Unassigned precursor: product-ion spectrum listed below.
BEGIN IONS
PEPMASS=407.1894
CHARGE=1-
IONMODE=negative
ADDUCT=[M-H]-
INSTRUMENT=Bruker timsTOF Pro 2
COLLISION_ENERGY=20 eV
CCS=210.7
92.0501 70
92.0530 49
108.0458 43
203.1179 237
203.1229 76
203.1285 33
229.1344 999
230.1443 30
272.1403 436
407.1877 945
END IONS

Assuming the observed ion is [M-H]-, M is 407.1894 + 1.0073 = 408.1967 Da.
The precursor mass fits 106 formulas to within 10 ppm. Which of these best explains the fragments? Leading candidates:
C16H25FN10S -0.4 ppm, 100%
C23H25FN4O2 +1.3 ppm, 100%
C20H26F2N4O3 -1.5 ppm, 100%
Fragments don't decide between C23H25FN4O2 and C16H25FN10S here. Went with C23H25FN4O2 (+1.3 ppm, RDBE 13).
Main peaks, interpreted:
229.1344 C14H17N2O-, loss of C9H7FN2O
203.1179 C12H15N2O-, loss of C11H9FN2O
108.0458 C6H6NO-, loss of C17H18FN3O
92.0501 C6H6N-, loss of C17H18FN3O2
Interpreted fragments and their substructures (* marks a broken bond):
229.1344 *C(C)N1CCCC(C(=O)Nc2ccccc2)C1
203.1179 *N1CCCC(C(=O)Nc2ccccc2)C1
108.0458 *C(=O)C1CCCN(*)C1
92.0501 *Nc1ccccc1
Confirmed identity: 1-{1-[3-(3-fluoro-4-methylphenyl)-1,2,4-oxadiazol-5-yl]ethyl}-N-phenylpiperidine-3-carboxamide, C23H25FN4O2, Cc1ccc(-c2noc(C(C)N3CCCC(C(=O)Nc4ccccc4)C3)n2)cc1F
